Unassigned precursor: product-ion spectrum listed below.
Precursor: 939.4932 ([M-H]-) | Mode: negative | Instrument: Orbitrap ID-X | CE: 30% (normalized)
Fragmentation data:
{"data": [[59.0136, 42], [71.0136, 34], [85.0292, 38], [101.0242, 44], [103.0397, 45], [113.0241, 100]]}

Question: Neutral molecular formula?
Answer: C48H76O18
Question: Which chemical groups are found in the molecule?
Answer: carboxylic acid, alcohol, glycoside
Question: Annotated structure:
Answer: CC1CCC2(C(=O)O)CCC3(C(=O)O)C(=CCC4C5(C)CCC(OC6OC(CO)C(O)C(OC7OC(C)C(OC8OC(C)C(O)C(O)C8O)C(O)C7O)C6O)C(C)(C)C5CCC43C)C2C1C
